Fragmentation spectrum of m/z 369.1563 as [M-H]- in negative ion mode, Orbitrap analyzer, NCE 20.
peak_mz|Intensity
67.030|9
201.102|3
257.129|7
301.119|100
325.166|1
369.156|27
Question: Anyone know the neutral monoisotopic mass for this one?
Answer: 370.1641
Question: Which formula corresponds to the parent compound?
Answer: C19H22N4O4
Question: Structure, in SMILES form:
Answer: O=C(CCn1ccnc1)Nc1cccc(C(=O)N2CCCCC2C(=O)O)c1
